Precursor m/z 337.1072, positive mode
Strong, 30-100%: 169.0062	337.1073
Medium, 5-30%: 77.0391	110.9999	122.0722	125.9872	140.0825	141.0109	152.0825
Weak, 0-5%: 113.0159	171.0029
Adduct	[M+H]+
Candidate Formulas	C18H18F2O2S (+1.1 ppm), C15H17ClN4O3 (+3.0 ppm), C11H15F3N6OS (+5.7 ppm), C10H17ClF4N4O2 (+6.9 ppm), C13H21O8P (+7.5 ppm); 94 CHNOPSFCl formulas within 10 ppm
Formula	C15H17ClN4O3
Precursor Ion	C15H18ClN4O3+
Smiles	COc1ccc(C(=O)NCC2CCOC2c2ncn[nH]2)cc1Cl
Instrument	Bruker timsTOF Pro 2
Collision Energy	stepped 20/40/60 eV
